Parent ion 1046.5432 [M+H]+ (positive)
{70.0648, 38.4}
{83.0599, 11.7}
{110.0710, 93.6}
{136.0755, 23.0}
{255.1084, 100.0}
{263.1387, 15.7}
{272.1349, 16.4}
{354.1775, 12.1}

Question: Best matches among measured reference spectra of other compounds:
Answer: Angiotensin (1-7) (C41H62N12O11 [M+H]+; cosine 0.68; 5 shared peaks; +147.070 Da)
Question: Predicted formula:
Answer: C50H71N13O12
Question: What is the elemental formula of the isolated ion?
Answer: C50H72N13O12+
Question: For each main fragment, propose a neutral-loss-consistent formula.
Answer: 354.1775 C15H24N5O5+; 272.1349 C10H18N5O4+; 263.1387 C14H19N2O3+; 255.1084 C10H15N4O4+; 136.0755 C8H10NO+; 110.0710 C5H8N3+; 83.0599 C4H7N2+; 70.0648 C4H8N+
Question: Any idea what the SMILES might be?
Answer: CCC(C)C(NC(=O)C(Cc1ccc(O)cc1)NC(=O)C(NC(=O)C(CCCN=C(N)N)NC(=O)C(N)CC(=O)O)C(C)C)C(=O)NC(Cc1cnc[nH]1)C(=O)N1CCCC1C(=O)NC(Cc1ccccc1)C(=O)O
Question: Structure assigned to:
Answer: Angiotensin ii
Question: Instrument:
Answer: Orbitrap ID-X
Question: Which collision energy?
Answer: 45% (normalized)
